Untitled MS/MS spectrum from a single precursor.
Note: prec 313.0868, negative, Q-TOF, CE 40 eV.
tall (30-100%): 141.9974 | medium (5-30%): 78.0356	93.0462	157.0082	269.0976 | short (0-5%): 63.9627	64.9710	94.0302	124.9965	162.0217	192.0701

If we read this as [M-H]-, the neutral should be 313.0868 + 1.0073 = 314.0941 Da.
Formula: C13H18N2O5S, +1.4 ppm, RDBE 6 (one of 63 candidates at 10 ppm).
Peak-by-peak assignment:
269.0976 C12H17N2O3S-, loss of carbon dioxide (CO2)
157.0082 C5H5N2O2S-, loss of C8H12O3
141.9974 C5H4NO2S-, loss of C8H13NO3
94.0302 C5H4NO-, loss of C8H13NO4S
78.0356 C5H4N-, loss of C8H13NO5S
63.9627 O2S-, loss of C13H17N2O3
Substructure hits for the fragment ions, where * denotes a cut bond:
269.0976 *c1ccc(S(=O)(=O)NC(CC)C2CCCO2)cn1
157.0082 *NS(=O)(=O)c1ccc(*)nc1
141.9974 *c1ccc(S(*)(=O)=O)cn1
78.0356 *c1ccc(*)nc1
Result: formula C13H18N2O5S, SMILES c1(C(=O)O)ccc(S(=O)(=O)NC(CC)C2CCCO2)cn1
